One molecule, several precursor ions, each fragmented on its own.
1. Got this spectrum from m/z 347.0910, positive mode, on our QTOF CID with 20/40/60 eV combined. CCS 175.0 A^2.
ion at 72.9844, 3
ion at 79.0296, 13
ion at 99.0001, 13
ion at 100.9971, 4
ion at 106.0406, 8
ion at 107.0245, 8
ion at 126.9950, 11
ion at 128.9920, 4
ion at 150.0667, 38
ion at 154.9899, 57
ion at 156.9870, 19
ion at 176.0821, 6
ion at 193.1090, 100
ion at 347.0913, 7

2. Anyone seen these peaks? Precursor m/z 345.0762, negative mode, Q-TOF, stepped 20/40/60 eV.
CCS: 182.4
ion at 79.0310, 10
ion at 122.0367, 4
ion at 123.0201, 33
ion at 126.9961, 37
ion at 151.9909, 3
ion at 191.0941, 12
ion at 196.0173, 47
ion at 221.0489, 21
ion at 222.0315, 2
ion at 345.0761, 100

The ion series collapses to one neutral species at 346.0837 from 347.0910 as [M+H]+, 346.0835 from 345.0762 as [M-H]-.
formula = C16H15ClN4O3
fragments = from the [M-H]- precursor, 221.0489 C11H10ClN2O-, 196.0173 C9H7ClNO2-, 191.0941 C9H11N4O-, 126.9961 C6H4ClO-, 79.0310 C4H3N2-
smiles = c1nccnc1C(=O)N1CCN(C(=O)c2cc(Cl)ccc2O)CC1
